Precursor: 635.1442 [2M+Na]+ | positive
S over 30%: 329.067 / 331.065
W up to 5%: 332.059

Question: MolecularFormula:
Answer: C15H15ClN2O3
Question: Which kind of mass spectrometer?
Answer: Bruker timsTOF Pro 2
Question: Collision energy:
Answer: 40 eV
Question: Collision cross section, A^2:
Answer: 251.8
